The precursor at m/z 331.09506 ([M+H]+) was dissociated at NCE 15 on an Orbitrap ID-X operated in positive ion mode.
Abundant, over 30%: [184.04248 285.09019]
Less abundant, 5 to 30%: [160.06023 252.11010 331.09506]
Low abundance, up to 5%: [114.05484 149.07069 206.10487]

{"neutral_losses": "CH2O2 (formic acid (or H2O + CO)) to 285.09019", "formula": "C13H18N2O6S", "smiles": "COC(C)(C(=O)O)C(=O)NCc1ccccc1NS(C)(=O)=O"}
